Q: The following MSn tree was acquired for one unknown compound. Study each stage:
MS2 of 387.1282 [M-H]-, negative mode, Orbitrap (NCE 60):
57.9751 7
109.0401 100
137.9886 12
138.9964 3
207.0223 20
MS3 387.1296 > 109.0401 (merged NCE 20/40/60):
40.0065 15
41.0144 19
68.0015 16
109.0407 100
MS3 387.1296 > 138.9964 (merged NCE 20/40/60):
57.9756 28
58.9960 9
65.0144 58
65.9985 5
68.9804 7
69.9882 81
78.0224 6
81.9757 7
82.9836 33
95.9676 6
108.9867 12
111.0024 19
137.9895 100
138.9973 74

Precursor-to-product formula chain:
C19H20FN4O2S- -(C14H15FN2OS)-> C5H5N2O-
C19H20FN4O2S- -(C14H17FN2O)-> C5H3N2OS-
Formula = C19H21FN4O2S
Smiles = O=C(Nc1nc(CC(=O)N2CCN(c3ccc(F)cc3)CC2)cs1)C1CC1
